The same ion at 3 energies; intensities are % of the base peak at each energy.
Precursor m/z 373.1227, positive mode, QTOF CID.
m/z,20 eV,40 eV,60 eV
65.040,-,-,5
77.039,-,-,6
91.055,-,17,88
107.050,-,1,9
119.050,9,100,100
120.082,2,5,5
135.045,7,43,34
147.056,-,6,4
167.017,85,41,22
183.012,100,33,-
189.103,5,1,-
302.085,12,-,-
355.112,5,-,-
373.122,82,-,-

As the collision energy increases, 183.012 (C8H7O3S+) gives way to 119.050 (C8H7O+) as the dominant ion.
1. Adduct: [M+H]+
2. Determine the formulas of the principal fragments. 302.085 C16H16NO3S+; 183.012 C8H7O3S+; 167.017 C8H7O2S+; 119.050 C8H7O+; 91.055 C7H7+
3. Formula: C19H20N2O4S
4. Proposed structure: Cc1ccc(N2CCC(NS(=O)(=O)c3ccc4c(c3)CCO4)C2=O)cc1
5. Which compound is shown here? N-[1-(4-methylphenyl)-2-oxopyrrolidin-3-yl]-2,3-dihydro-1-benzofuran-5-sulfonamide
